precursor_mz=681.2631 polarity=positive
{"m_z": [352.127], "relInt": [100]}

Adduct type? [2M+Na]+. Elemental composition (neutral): C17H19N3O4. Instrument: Bruker timsTOF Pro 2. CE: 20 eV. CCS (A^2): 255.8.
